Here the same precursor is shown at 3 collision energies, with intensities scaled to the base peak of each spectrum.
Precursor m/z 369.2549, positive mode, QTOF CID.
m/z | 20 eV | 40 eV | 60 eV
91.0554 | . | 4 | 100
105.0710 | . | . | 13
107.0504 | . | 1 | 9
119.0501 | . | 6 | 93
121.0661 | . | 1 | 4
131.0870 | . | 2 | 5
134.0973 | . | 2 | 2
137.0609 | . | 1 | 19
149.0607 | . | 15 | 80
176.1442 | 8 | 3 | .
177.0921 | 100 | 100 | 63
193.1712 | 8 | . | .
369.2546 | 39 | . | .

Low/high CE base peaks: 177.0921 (C11H13O2+) / 91.0554 (C7H7+).
ADDUCT: [M+H]+
FORMULA: C23H32N2O2
SMILES: CC(NCc1ccccc1CN(C)C(C)C)c1ccc2c(c1)OCCCO2
